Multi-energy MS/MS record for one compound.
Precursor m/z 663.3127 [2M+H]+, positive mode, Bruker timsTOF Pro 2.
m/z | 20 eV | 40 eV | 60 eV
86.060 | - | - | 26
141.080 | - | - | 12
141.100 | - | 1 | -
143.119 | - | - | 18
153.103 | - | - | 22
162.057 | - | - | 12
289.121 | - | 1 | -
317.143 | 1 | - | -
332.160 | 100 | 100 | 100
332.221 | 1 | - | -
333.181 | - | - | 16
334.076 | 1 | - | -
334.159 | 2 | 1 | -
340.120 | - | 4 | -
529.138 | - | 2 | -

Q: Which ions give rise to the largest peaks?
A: 332.160 C17H22N3O4+; 162.057 C9H8NO2+; 153.103 C8H13N2O+; 143.119 C7H15N2O+; 86.060 C4H8NO+
Q: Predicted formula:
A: C17H21N3O4
Q: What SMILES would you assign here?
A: COc1cc(C#N)ccc1OCC(=O)N1CCN2CCOCC2C1
